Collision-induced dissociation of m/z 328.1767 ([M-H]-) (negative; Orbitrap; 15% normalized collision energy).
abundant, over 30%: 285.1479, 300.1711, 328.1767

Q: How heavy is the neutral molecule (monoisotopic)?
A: 329.1852
Q: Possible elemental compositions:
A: C17H31NOS2 (-2.2 ppm), C10H28FN7S2 (+2.5 ppm), C13H28FNO7 (-3.0 ppm), C10H28N5O5P (+3.6 ppm), C17H23N5O2 (-3.6 ppm); 15 CHNOPSFCl formulas within 5 ppm
Q: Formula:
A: C17H23N5O2
Q: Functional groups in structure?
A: amide; methoxy; pyridine
Q: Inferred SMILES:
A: COc1ccc(-c2cn(CC(=O)NC3CCCCCC3)nn2)cn1
